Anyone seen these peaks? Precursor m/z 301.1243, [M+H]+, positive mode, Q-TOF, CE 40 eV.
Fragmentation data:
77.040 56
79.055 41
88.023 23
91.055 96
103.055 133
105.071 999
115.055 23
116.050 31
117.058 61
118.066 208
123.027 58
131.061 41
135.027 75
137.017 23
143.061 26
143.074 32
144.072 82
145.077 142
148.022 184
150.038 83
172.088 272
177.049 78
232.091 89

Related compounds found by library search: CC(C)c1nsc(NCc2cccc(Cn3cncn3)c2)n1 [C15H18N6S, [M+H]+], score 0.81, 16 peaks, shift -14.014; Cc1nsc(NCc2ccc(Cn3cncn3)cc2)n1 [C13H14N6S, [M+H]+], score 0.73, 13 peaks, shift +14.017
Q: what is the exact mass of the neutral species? 300.1157
What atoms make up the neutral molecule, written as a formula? C14H16N6S
RDB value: 10
Inferred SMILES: c1c(CNc2nc(CC)ns2)cccc1Cn1cncn1
